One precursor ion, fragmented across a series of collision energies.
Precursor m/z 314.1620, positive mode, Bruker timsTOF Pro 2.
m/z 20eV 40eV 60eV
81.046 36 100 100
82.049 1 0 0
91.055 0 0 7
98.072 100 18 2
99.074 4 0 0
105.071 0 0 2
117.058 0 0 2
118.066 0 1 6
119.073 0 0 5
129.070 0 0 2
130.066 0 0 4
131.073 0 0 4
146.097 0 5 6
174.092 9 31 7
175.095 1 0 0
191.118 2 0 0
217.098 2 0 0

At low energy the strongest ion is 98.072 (C4H8N3+), but at high energy 81.046 (C4H5N2+) outgrows it.
Adduct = [M+H]+
Formula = C16H19N5O2
Name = 1-{[3-(2-oxopyrrolidin-1-yl)phenyl]methyl}-3-[(1H-pyrazol-3-yl)methyl]urea
Smiles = O=C(NCc1cccc(N2CCCC2=O)c1)NCc1cc[nH]n1
